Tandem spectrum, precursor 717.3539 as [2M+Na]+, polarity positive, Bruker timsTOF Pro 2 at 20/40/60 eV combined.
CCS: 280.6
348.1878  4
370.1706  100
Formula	C19H23F2N3O
